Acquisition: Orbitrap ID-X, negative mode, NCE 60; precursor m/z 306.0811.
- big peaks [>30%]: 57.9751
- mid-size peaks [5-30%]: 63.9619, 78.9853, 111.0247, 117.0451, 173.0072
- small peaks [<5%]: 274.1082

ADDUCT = [M-H]-
FORMULA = C16H13N5S
FRAGMENTS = 117.0451 C7H5N2-
RDBE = 13
